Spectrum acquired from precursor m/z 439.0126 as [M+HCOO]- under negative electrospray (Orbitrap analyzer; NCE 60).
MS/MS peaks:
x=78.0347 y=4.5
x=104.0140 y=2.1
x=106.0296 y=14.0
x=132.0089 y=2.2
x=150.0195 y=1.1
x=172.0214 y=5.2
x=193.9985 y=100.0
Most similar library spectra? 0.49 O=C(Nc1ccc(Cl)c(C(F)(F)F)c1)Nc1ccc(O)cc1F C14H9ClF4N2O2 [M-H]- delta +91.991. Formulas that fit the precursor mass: C15H8ClF5N2O3 (+0.1 ppm), C22H7N2O4P (+0.1 ppm), C17H12Cl2F4O2 (-1.7 ppm), C12H13F2N4O3PS2 (+2.3 ppm); 120 CHNOPSFCl formulas within 5 ppm. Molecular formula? C15H8ClF5N2O3. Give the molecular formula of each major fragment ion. 193.9985 C7H4ClF3N-; 172.0214 C7H4F2NO2-; 106.0296 C6H4NO-. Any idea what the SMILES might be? c1cc2c(cc1NC(=O)Nc1ccc(Cl)c(C(F)(F)F)c1)OC(F)(F)O2.
